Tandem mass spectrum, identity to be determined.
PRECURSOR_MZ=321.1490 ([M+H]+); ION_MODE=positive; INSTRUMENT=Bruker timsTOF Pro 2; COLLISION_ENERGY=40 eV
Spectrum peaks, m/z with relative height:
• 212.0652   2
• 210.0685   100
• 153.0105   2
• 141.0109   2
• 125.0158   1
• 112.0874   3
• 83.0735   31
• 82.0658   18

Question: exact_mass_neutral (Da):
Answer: 320.1404
Question: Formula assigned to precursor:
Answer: C16H22ClN4O+
Question: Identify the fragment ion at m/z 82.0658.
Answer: C5H8N+
Question: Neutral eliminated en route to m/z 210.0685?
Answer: C5H9N3
Question: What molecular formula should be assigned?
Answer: C16H21ClN4O
Question: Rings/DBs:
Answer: 8
Question: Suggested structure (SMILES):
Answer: CCc1nnc(CN2CCC(Oc3ccccc3Cl)C2)n1C
